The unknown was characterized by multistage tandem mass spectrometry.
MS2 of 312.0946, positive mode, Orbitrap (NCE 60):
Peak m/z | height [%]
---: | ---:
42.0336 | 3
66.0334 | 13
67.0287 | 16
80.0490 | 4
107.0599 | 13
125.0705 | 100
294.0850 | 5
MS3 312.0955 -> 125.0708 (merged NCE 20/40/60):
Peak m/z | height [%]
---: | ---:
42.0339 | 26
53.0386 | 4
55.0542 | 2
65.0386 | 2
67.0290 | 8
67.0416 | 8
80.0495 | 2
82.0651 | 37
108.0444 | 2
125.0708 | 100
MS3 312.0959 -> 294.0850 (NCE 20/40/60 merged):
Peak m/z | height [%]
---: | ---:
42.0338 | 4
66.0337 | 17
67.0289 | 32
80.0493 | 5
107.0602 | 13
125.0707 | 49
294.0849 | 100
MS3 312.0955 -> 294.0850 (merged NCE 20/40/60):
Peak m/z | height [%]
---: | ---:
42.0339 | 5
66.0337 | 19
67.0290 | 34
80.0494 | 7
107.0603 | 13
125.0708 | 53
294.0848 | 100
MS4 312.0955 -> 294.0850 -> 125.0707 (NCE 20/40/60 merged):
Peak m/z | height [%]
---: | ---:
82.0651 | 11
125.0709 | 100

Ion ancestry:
C14H13F3N3O2+ -(H2O)-> C14H11F3N3O+
C14H13F3N3O2+ -(H2O)-> C14H11F3N3O+
Q: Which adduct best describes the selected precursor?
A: [M+H]+
Q: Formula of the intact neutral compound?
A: C14H12F3N3O2
Q: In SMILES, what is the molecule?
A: Cc1cc(C)nc(C(=O)Nc2ccc(OC(F)(F)F)cc2)n1
